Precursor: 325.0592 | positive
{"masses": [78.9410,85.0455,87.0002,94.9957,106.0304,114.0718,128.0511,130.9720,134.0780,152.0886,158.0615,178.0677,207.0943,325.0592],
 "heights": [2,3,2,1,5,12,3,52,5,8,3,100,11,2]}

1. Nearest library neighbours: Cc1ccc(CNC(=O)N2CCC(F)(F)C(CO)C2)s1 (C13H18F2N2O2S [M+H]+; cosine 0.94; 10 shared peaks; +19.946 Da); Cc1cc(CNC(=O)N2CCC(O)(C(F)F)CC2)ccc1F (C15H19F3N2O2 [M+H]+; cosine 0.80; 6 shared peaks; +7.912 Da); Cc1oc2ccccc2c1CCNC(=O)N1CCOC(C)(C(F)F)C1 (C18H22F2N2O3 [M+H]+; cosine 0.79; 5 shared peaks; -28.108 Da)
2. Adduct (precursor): [M+H]+
3. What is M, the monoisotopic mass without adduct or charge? 324.0511
4. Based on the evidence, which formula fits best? C12H15ClF2N2O2S
5. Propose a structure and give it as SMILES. O=C(NCc1ccc(Cl)s1)N1CCC(F)(F)C(CO)C1
6. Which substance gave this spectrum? N-[(5-chlorothiophen-2-yl)methyl]-4,4-difluoro-3-(hydroxymethyl)piperidine-1-carboxamide
7. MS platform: Bruker timsTOF Pro 2
8. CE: stepped 20/40/60 eV
9. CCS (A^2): 168.3
